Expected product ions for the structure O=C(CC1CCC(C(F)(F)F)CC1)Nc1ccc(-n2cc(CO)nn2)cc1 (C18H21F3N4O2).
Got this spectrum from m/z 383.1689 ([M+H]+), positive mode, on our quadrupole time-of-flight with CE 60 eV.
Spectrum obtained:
Strong (30-100%) | 118.066; 125.077; 128.050; 145.077
Medium (5-30%) | 91.054; 97.045; 117.057; 144.068
Collision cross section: 203.8
